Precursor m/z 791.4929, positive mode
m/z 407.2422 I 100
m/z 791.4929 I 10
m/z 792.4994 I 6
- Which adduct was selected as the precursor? [2M+Na]+
- Exact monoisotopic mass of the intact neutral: 384.2525
- Deduce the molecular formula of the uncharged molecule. C22H32N4O2
- Which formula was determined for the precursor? C44H64N8NaO4+
- MS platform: Bruker timsTOF Pro 2
- Which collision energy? 20 eV
- CCS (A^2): 287.6
